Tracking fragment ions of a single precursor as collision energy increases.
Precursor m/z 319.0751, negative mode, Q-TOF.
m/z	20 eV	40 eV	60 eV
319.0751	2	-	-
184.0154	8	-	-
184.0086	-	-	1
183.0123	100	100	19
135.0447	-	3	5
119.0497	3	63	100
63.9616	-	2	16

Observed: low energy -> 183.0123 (C8H7O3S-) base peak; high energy -> 119.0497 (C8H7O-) base peak.
Q: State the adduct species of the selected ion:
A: [M-H]-
Q: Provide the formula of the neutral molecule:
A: C15H16N2O4S
Q: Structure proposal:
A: Cc1noc(C2CC2)c1NS(=O)(=O)c1ccc2c(c1)CCO2
